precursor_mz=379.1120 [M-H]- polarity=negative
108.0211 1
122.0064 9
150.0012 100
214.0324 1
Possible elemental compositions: C21H20N2O3S (-0.5 ppm), C8H23Cl2FN10S (+1.0 ppm), C17H23ClF2O5 (-2.5 ppm), C15H26Cl2N4OS (-3.1 ppm); 70 CHNOPSFCl formulas within 5 ppm
Which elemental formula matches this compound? C21H20N2O3S
Inferred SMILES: COc1ccc(OCC(=O)Nc2ccc(SCc3cccnc3)cc2)cc1
MS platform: Orbitrap ID-X
Energy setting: 60% (normalized)
